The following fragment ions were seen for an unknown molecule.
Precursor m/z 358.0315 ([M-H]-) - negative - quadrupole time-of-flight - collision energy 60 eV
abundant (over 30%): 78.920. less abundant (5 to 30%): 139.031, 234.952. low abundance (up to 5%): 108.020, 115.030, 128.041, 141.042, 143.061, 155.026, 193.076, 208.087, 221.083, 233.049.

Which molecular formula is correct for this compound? C15H14BrN5O
Compound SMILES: Cc1cc(C(=O)Nc2cnn(-c3ccccc3Br)c2)n(C)n1
